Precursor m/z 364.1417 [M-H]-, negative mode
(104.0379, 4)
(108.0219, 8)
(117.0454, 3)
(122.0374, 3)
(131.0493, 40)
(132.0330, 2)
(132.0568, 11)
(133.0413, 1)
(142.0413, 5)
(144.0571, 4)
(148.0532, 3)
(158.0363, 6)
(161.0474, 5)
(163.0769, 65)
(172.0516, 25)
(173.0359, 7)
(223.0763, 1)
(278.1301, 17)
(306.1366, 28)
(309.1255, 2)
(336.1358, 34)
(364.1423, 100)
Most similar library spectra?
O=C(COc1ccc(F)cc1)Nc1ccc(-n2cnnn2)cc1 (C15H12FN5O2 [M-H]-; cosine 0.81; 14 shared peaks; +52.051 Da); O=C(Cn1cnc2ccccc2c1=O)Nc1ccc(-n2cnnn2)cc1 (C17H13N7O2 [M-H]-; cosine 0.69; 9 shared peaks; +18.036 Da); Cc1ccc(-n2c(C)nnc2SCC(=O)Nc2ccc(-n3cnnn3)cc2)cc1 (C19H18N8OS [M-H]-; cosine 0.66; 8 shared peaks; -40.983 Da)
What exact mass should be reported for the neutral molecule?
365.1488
Neutral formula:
C19H19N5O3
Annotated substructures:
amide, benzene ring
Write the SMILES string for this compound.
CC1(C)Cc2cccc(OCC(=O)Nc3cccc(-n4cnnn4)c3)c2O1
Instrument:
Bruker timsTOF Pro 2
Which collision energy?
stepped 20/40/60 eV
CCS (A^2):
193.9
